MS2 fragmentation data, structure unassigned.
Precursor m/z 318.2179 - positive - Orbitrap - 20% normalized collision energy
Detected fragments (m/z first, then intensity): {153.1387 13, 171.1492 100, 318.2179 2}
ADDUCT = [M+H]+
FORMULA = C18H27N3O2
SMILES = O=C(NCCc1ccccc1)N1CCN(CC(O)C2CC2)CC1
